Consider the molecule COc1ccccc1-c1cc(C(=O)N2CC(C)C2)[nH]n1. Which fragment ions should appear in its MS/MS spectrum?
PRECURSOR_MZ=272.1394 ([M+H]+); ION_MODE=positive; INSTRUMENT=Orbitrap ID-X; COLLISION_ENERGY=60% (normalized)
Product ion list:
• m/z=130.0414, I=1.000
• m/z=115.0543, I=0.637
• m/z=102.0465, I=0.317
• m/z=133.0650, I=0.279
• m/z=91.0543, I=0.189 C7H7+
• m/z=145.0649, I=0.087
